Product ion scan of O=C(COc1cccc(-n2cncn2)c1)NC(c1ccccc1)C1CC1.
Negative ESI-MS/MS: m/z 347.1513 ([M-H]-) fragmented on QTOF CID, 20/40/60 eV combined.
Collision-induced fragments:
peak	m/z	RelativeIntensity [%]
1	160.052	100
2	133.041	20
3	289.146	15
4	347.151	5
5	132.045	4
6	118.030	4
7	184.088	3
CCS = 181.8
